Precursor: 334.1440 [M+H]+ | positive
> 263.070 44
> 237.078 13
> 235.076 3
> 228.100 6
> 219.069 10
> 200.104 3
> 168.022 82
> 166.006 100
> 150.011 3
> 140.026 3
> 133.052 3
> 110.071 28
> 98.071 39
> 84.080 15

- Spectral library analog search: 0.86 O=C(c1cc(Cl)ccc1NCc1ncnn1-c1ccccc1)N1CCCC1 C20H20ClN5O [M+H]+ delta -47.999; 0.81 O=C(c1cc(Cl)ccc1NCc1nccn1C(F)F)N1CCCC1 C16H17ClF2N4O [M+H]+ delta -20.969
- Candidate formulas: C16H20ClN5O (+3.3 ppm), C16H28ClNS2 (+4.7 ppm), C13H23F4NO2S (-5.5 ppm), C13H24ClN5OS (-6.9 ppm); 55 CHNOPSFCl formulas within 10 ppm
- What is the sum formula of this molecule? C16H20ClN5O
- Fragment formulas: 263.070 C12H12ClN4O+; 237.078 C13H9N4O+; 219.069 C12H12ClN2+; 168.022 C8H7ClNO+; 166.006 C8H5ClNO+; 150.011 C8H5ClN+; 110.071 C5H8N3+; 98.071 C4H8N3+
- Neutral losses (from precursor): C4H9N (pyrrolidine) to 263.070
- Predicted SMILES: Cc1nnc(CNc2ccc(Cl)cc2C(=O)N2CCCC2)n1C
- Which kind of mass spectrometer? Bruker timsTOF Pro 2
- Which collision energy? 40 eV
